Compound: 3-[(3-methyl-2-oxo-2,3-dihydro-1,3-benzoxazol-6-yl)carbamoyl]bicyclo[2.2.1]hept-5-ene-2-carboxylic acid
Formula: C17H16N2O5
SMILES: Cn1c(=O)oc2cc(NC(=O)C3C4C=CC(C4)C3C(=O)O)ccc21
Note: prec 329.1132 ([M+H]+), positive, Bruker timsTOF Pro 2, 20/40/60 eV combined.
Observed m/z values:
BEGIN PEAKS
92.050 [11] (C6H6N+);
99.008 [22] (C4H3O3+);
160.039 [13] (C9H6NO2+);
163.052 [14] (C8H7N2O2+);
164.059 [17] (C8H8N2O2+);
165.067 [94] (C8H9N2O2+);
188.035 [13] (C10H6NO3+);
201.066 [12] (C11H9N2O2+);
203.045 [24] (C10H7N2O3+);
217.061 [19] (C11H9N2O3+);
245.056 [100] (C12H9N2O4+);
263.066 [57] (C12H11N2O5+)
END PEAKS
